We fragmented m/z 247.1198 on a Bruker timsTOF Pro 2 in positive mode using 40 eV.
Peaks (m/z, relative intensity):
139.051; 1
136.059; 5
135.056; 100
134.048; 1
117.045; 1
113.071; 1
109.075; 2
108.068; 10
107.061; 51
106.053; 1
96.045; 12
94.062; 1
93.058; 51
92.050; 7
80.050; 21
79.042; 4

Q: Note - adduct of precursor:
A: [M+H]+
Q: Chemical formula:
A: C12H14N4O2
Q: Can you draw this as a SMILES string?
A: Cc1cc(CNC(=O)NCc2ccncc2)on1
